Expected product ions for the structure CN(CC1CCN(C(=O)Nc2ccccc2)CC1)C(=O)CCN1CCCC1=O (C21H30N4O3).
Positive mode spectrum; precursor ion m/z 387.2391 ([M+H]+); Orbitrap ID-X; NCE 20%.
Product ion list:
294.182: 100% <C15H24N3O3+>, 268.202: 95% <C14H26N3O2+>, 140.071: 92% <C7H10NO2+>, 165.139: 17% <C10H17N2+>, 209.129: 12% <C11H17N2O2+>, 387.239: 9% <C21H31N4O3+>, 250.192: 5% <C14H24N3O+>, 98.060: 3% <C5H8NO+>
